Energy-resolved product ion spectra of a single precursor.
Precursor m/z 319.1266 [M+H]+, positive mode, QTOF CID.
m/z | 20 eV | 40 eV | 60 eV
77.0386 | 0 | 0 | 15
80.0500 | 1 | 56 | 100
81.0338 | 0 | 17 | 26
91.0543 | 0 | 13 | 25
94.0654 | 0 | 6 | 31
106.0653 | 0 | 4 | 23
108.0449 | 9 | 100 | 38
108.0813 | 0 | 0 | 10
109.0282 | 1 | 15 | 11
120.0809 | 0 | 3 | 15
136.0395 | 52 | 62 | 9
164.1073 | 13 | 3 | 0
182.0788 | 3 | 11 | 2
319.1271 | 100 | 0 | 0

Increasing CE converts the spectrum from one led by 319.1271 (C14H18F3N2O3+) to one led by 80.0500 (C5H6N+).
Assigned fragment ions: 182.0788 C7H11F3NO+, 136.0395 C7H6NO2+, 109.0282 C6H5O2+, 108.0449 C6H6NO+, 94.0654 C6H8N+, 81.0338 C5H5O+, 80.0500 C5H6N+. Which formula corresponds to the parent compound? C14H17F3N2O3. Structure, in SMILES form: CC1(C)CN(C(=O)c2ocnc2C2CC2)CC(C(F)(F)F)O1.
